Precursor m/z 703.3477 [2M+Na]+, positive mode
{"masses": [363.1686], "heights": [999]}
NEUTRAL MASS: 340.1787
FORMULA: C20H24N2O3
PRECURSOR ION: C40H48N4NaO6+
INSTRUMENT: Bruker timsTOF Pro 2
COLLISION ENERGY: 60 eV
CCS: 272.1
